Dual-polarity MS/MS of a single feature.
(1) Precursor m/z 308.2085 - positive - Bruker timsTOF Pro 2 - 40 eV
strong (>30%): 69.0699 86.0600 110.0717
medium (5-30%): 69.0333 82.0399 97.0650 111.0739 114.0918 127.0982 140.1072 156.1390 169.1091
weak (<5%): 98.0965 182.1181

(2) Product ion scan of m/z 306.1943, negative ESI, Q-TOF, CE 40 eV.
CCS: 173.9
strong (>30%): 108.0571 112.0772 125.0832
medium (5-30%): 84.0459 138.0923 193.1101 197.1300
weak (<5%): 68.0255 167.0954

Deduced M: 307.2012 from 308.2085 as [M+H]+, 307.2016 from 306.1943 as [M-H]-.
- Top-ranked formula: C15H25N5O2
- Which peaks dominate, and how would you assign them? from the [M+H]+ precursor, 127.0982 C5H11N4+; 114.0918 C6H12NO+; 110.0717 C5H8N3+; 86.0600 C4H8NO+; 69.0699 C5H9+
- Identify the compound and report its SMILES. CCC(NC(=O)CC(C)NC(=O)C1CCCC1)c1nnc[nH]1
- Structure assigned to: 3-(cyclopentylformamido)-N-[1-(4H-1,2,4-triazol-3-yl)propyl]butanamide
